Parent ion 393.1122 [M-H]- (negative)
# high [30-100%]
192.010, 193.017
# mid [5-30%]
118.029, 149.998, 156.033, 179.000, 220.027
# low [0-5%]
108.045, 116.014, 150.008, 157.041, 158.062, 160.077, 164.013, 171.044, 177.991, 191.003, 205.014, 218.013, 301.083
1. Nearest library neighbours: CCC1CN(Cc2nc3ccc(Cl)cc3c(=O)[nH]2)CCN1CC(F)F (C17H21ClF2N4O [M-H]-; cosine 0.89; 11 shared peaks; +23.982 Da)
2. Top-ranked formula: C21H19ClN4O2
3. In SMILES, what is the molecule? C1CN(Cc2nc3ccc(Cl)cc3c(=O)[nH]2)CCC1c1nc2ccccc2o1
4. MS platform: Bruker timsTOF Pro 2
5. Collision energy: 60 eV
6. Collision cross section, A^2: 214.4
